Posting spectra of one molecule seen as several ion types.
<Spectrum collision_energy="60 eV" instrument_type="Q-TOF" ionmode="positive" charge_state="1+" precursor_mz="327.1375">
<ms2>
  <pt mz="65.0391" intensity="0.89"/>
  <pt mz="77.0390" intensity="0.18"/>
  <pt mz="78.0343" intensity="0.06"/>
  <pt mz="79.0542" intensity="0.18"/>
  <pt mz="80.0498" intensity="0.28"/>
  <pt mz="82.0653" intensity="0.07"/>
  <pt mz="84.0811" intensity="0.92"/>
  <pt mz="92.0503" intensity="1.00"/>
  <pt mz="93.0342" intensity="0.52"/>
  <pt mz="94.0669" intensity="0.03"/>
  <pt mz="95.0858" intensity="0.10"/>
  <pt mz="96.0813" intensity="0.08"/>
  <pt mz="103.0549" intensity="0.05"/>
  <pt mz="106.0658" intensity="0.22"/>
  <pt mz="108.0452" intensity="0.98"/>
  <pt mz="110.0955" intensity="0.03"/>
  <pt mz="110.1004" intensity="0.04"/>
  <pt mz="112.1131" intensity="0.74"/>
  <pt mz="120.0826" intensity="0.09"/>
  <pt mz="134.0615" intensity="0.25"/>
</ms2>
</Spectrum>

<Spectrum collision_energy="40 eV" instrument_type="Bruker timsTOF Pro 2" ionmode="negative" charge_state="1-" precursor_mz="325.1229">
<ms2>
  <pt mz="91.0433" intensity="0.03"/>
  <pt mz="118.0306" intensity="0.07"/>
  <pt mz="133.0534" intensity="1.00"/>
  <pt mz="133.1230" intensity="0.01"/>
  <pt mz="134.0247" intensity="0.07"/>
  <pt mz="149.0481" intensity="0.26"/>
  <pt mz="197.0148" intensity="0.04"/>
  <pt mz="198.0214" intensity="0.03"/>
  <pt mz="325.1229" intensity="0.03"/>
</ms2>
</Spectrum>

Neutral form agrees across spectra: 326.1302 from 327.1375 as [M+H]+, 326.1302 from 325.1229 as [M-H]-.
{"formula": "C15H22N2O4S", "fragments": "from the [M+H]+ precursor, 112.1131 C7H14N+, 93.0342 C6H5O+, 92.0503 C6H6N+, 84.0811 C5H10N+, 65.0391 C5H5+", "smiles": "CC(=O)Nc1ccc(S(=O)(=O)N2CCCCC2C(C)O)cc1", "name": "N-(4-{[2-(1-hydroxyethyl)piperidin-1-yl]sulfonyl}phenyl)acetamide"}
